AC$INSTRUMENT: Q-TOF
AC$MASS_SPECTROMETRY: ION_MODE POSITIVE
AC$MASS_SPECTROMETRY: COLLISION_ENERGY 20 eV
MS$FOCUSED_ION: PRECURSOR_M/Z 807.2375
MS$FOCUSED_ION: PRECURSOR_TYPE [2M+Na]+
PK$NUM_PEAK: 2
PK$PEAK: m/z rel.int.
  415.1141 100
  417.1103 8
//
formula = C18H21ClN4O4
fragments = 415.1141 C18H21ClN4NaO4+
